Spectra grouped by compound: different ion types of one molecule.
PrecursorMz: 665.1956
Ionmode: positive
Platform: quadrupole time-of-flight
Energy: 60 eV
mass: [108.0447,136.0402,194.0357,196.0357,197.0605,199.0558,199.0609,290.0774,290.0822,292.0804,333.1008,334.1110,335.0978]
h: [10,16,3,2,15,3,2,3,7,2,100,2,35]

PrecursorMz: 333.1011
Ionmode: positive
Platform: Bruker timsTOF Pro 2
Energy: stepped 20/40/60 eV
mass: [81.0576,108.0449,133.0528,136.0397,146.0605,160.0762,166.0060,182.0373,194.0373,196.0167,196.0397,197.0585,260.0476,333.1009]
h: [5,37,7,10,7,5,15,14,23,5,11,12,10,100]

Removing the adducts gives 332.0942 from 665.1956 as [2M+H]+; 332.0938 from 333.1011 as [M+H]+.
Formula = C17H17ClN2O3
Fragments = from the [2M+H]+ precursor, 333.1008 C17H18ClN2O3+; 136.0402 C7H6NO2+; 108.0447 C6H6NO+
Smiles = COc1ccc(Cl)c2c1N(C(=O)c1cccc(=O)n1C)CCC2
Name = 6-(5-chloro-8-methoxy-1,2,3,4-tetrahydroquinoline-1-carbonyl)-1-methyl-1,2-dihydropyridin-2-one
